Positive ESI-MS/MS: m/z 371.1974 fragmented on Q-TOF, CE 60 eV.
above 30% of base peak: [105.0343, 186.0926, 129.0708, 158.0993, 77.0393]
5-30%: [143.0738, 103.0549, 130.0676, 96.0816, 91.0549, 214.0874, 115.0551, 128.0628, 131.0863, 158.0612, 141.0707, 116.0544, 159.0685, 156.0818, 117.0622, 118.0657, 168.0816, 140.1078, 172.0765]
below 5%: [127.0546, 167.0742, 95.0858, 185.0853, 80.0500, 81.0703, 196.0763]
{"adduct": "[M+H]+", "neutral_mass": "370.1893", "candidate_formulas": "C21H26N2O4 (+2.3 ppm), C19H28F2N2OS (+2.9 ppm), C22H27FN2S (+6.0 ppm); 59 CHNOPSFCl formulas within 10 ppm", "formula": "C21H26N2O4", "precursor_ion": "C21H27N2O4+", "fragments": "186.0926 C12H12NO+; 158.0993 C11H12N+; 143.0738 C10H9N+; 130.0676 C9H8N+; 105.0343 C7H5O+; 96.0816 C6H10N+; 91.0549 C7H7+; 77.0393 C6H5+", "smiles": "O=C(O)CCC1CCCN(C(=O)CCCc2ncc(-c3ccccc3)o2)C1"}
